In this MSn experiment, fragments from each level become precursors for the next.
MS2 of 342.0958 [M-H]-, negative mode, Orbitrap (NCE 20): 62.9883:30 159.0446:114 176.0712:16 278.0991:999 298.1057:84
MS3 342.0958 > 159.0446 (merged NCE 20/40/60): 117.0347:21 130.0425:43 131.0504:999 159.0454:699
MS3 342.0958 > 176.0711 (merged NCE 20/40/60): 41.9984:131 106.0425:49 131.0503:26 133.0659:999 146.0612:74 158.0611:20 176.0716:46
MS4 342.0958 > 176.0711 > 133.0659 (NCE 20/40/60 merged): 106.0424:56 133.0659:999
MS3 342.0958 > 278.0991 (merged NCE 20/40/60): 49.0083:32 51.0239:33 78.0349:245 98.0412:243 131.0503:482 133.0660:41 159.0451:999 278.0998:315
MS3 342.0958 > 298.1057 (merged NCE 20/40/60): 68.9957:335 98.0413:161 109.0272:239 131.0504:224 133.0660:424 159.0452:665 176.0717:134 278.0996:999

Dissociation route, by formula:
C16H15F3NO4- -(C6H8F3NO2)-> C10H7O2-
C16H15F3NO4- -(C6H5F3O2)-> C10H10NO2- -(CHNO)-> C9H9O-
C16H15F3NO4- -(CHFO2)-> C15H14F2NO2-
C16H15F3NO4- -(CO2)-> C15H15F3NO2-
Formula: C16H16F3NO4
Smiles: O=C(C1COc2ccccc2C1)N1CCC(C(=O)O)(C(F)(F)F)C1
